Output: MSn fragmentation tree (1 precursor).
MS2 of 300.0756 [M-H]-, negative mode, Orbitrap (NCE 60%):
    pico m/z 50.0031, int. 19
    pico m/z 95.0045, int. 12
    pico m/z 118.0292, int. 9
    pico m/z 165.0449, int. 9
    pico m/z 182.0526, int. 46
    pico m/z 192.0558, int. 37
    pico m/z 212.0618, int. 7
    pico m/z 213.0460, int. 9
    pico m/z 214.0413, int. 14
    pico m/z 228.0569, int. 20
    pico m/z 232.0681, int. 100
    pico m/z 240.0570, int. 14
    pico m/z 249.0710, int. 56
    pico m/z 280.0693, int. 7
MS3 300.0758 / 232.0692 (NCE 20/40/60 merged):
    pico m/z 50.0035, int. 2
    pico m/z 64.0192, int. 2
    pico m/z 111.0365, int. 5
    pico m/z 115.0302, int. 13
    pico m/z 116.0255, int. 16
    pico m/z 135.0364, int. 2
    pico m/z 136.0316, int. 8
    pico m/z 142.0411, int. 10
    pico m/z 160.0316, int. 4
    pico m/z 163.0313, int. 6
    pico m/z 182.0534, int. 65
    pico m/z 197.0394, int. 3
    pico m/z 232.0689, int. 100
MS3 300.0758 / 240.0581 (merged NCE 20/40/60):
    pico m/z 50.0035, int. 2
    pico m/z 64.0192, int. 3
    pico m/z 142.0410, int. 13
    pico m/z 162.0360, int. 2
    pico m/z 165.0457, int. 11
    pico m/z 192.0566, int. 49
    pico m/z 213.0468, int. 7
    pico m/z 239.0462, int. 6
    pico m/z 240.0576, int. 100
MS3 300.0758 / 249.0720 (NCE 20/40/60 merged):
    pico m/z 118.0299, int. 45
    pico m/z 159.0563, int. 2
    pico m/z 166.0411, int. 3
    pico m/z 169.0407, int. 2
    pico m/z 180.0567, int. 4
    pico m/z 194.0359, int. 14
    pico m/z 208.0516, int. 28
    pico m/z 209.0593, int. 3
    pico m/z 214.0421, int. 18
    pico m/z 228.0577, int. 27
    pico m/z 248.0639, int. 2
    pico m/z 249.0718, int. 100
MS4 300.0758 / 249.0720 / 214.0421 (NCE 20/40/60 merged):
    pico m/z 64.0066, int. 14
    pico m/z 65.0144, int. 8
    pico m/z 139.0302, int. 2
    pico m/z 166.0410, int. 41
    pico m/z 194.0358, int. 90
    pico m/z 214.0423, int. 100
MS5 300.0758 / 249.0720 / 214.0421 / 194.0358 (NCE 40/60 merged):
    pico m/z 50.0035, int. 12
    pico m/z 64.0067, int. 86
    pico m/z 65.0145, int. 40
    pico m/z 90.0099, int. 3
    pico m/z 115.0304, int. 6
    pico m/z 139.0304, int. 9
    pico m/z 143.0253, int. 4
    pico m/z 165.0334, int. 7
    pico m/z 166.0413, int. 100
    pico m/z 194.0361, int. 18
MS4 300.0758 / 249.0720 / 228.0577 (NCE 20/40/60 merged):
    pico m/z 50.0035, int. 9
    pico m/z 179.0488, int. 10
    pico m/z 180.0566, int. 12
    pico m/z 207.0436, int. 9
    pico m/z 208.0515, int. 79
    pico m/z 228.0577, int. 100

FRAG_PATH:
C13H10F4N3O-, minus CH2F2O gives C12H8F2N3-
C13H10F4N3O-, minus F3H3 gives C13H7FN3O-
C13H10F4N3O-, minus CHF2 gives C12H9F2N3O-, minus CH4F gives C11H5FN3O-, minus FH gives C11H4N3O-
C13H10F4N3O-, minus CHF2 gives C12H9F2N3O-, minus FH2 gives C12H7FN3O-
formula	C13H11F4N3O
smiles	Cc1nc(Nc2ccc(OC(F)F)cc2)cc(C(F)F)n1
